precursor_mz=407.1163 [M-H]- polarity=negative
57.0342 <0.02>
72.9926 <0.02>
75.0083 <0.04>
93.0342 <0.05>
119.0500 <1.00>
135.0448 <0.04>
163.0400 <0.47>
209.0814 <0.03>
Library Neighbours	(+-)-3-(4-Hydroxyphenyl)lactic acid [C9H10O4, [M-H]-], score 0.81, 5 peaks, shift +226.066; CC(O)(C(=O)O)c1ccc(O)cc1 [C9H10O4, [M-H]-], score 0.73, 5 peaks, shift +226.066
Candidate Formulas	C20H25Cl2F3O (+0.3 ppm), C18H26F2O4S2 (-1.2 ppm), C20H24O7S (-1.7 ppm); 101 CHNOPSFCl formulas within 5 ppm
Formula	C20H24O7S
Groups	carboxylic acid; benzene ring
Smiles	CCOC(Cc1ccc(OCCc2ccc(OS(C)(=O)=O)cc2)cc1)C(=O)O
Name	Tesaglitazar
Instrument	Orbitrap ID-X
Collision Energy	NCE 60
